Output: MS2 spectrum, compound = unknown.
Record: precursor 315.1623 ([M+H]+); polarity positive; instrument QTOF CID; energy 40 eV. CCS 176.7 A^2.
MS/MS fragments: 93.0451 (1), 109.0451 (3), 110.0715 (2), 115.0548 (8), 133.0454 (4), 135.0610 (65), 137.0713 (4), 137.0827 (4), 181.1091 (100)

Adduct [M+H]+ -> M = 315.1623 - 1.0073 = 314.1550 Da
At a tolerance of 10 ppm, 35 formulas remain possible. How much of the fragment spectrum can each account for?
C14H20F2N4O2 -1.3 ppm, 100%
C17H19FN4O +2.3 ppm, 100%
C14H23FN4OS -8.4 ppm, 100%
NOTE: C17H19FN4O and C14H20F2N4O2 tie on coverage -> reporting C17H19FN4O (+2.3 ppm, RDBE 10)
Interpretation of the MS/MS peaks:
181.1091 C8H13N4O+, loss of C9H7F
137.0827 C6H9N4+, loss of C11H11FO
135.0610 C9H8F+, loss of C8H12N4O
133.0454 C9H6F+, loss of C8H14N4O
Solution: N-(4-fluoro-2,3-dihydro-1H-inden-1-yl)-6-(morpholin-4-yl)pyrimidin-4-amine (C17H19FN4O), SMILES Fc1cccc2c1CCC2Nc1cc(N2CCOCC2)ncn1.
The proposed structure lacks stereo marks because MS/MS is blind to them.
